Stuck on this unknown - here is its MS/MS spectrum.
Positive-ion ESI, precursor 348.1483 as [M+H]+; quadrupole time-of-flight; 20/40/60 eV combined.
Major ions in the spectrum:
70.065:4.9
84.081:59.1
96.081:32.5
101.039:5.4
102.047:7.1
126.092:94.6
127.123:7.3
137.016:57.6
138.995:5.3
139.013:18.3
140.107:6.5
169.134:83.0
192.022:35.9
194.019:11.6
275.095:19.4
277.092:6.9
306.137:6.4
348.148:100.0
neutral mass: 347.1401
formula: C18H22ClN3O2
rdbe: 9
name: N-(1-{[5-(2-chlorophenyl)-1,3-oxazol-2-yl]methyl}piperidin-4-yl)-N-methylacetamide
smiles: CC(=O)N(C)C1CCN(Cc2ncc(-c3ccccc3Cl)o2)CC1
